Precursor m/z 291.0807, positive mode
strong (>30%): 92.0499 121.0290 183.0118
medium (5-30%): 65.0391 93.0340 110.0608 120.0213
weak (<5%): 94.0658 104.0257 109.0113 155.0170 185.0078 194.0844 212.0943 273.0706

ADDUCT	[M+H]+
FORMULA	C14H14N2O3S
FRAGMENTS	212.0943 C13H12N2O+, 194.0844 C13H10N2+, 183.0118 C8H7O3S+, 155.0170 C7H7O2S+, 104.0257 C7H4O+, 94.0658 C6H8N+, 92.0499 C6H6N+
SMILES	Cc1cccc(NC(=O)c2ccc(S(C)(=O)=O)cc2)n1
INSTRUMENT	Bruker timsTOF Pro 2
COLLISION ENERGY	40 eV
CCS	171.5
